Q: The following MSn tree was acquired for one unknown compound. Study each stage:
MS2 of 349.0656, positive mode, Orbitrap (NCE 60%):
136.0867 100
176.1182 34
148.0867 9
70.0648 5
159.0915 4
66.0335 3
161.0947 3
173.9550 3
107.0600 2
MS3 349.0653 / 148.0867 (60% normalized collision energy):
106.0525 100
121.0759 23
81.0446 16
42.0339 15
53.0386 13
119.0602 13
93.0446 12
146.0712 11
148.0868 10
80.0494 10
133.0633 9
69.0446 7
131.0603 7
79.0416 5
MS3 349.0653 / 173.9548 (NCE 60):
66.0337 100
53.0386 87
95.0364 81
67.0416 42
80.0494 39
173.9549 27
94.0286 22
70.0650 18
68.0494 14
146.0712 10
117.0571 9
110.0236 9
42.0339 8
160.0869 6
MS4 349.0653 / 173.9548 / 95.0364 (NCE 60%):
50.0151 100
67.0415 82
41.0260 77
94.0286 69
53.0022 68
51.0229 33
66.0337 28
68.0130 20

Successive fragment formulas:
C15H18BrN4O+, minus C7H8BrNO gives C8H10N3+
C15H18BrN4O+, minus C10H13N3 gives C5H5BrNO+, minus Br gives C5H5NO+
Selected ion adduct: [M+H]+
Which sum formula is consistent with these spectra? C15H17BrN4O
Inferred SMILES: Cc1ncnc(N2CCC(Oc3ccncc3Br)C2)c1C
